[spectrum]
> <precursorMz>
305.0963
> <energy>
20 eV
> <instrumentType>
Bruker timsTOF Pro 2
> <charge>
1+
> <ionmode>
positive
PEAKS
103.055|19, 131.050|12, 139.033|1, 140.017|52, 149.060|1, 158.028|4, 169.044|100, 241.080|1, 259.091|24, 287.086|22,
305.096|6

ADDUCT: [M+H]+
FORMULA: C15H16N2O3S
FRAGMENTS: 259.091 C14H15N2OS+; 169.044 C7H9N2OS+; 140.017 C6H6NOS+
NEUTRAL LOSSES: CH2O2 (formic acid (or H2O + CO)) to 259.091
GROUPS: carboxylic acid; amide; benzene ring; thiazole
SMILES: Cc1nc(C(=O)NCC(C(=O)O)c2ccccc2)c(C)s1
